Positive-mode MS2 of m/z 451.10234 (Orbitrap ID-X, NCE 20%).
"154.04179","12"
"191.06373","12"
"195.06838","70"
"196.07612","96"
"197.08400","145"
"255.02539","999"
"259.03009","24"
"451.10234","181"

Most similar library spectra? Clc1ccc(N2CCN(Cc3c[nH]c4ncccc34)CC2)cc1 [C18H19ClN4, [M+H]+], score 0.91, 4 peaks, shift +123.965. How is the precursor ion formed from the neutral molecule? [M+H]+. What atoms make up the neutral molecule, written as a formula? C20H23ClN4O2S2. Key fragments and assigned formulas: 255.02539 C10H11N2O2S2+; 197.08400 C10H14ClN2+; 195.06838 C10H12ClN2+. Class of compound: Piperazines. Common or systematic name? 1-(3-CHLOROPHENYL)-4-{[2,5-DIMETHYL-4-(3-METHYL-1H-PYRAZOL-5-YL)THIOPHEN-3-YL]SULFONYL}PIPERAZINE. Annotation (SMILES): Cc1cc(-c2c(C)sc(C)c2S(=O)(=O)N2CCN(c3cccc(Cl)c3)CC2)n[nH]1.
